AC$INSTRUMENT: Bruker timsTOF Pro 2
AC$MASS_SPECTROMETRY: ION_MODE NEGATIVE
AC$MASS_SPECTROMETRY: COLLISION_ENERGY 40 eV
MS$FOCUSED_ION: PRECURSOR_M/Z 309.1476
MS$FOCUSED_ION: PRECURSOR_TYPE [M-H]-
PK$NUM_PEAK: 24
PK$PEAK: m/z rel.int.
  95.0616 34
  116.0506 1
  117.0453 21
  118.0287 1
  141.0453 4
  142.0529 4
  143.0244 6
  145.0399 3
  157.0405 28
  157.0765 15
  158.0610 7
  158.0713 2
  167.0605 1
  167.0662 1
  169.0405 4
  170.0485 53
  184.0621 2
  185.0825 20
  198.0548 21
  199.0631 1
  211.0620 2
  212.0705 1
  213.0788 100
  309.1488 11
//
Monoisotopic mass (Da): 310.1542. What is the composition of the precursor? C16H17N6O-. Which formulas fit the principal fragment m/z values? 213.0788 C11H9N4O-, 198.0548 C10H6N4O-, 185.0825 C10H9N4-, 157.0765 C10H9N2-, 95.0616 C5H7N2-. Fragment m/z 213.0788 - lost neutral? C5H8N2. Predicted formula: C16H18N6O. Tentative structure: Cc1cc(C(=O)Nc2cccc(-c3nnc(C)n3C)c2)n(C)n1.
